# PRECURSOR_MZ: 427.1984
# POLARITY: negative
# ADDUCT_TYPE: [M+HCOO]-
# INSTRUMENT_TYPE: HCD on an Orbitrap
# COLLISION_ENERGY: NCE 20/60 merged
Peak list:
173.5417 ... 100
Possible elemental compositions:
C21H34O2S2 (+0.5 ppm), C21H26N4O3 (-0.8 ppm), C20H30O7 (+2.7 ppm), C21H29ClF2N2 (+3.8 ppm), C11H27ClF4N8 (+4.9 ppm); 31 CHNOPSFCl formulas within 5 ppm
Best-fit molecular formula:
C21H26N4O3
